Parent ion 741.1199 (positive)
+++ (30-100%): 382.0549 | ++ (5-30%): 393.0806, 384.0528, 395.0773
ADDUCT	[2M+Na]+
NEUTRAL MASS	359.0650
FORMULA	C18H17NO3S2
PRECURSOR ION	C36H34N2NaO6S4+
INSTRUMENT	Bruker timsTOF Pro 2
COLLISION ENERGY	20 eV
CCS	258.7
